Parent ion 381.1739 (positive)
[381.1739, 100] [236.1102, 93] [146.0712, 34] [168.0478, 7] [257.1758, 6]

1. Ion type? [M+H]+
2. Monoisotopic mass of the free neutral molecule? 380.1671
3. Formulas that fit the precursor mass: C19H26FN2O3P (+0.3 ppm), C21H24N4OS (-1.2 ppm), C22H30Cl2O (-2.0 ppm), C15H29ClN4O3S (+4.6 ppm); 45 CHNOPSFCl formulas within 5 ppm
4. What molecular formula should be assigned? C21H24N4OS
5. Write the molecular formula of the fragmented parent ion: C21H25N4OS+
6. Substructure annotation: amide; pyridine; thiophene; pyrazole
7. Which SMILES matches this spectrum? O=C(Cc1cccs1)N(CCn1ccc(-c2ccncc2)n1)C1CCCC1
8. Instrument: Orbitrap ID-X
9. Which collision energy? NCE 20
